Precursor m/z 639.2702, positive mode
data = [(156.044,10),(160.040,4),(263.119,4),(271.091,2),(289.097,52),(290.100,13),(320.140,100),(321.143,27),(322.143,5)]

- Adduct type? [2M+H]+
- Best-fit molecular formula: C19H17N3O2
- Resolved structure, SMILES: CNC(=O)c1cccc(NC(=O)c2ccc3ncccc3c2)c1C
- Which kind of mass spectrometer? Bruker timsTOF Pro 2
- CE: stepped 20/40/60 eV
- Collision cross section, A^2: 240.6
